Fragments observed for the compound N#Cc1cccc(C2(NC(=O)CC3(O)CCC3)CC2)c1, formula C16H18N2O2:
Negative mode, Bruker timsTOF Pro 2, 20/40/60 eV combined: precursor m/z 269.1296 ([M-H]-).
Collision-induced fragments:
strong (>30%): 102.0340 116.0494 169.0409 199.0884
weak (<5%): 200.0156
Collision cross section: 188.1
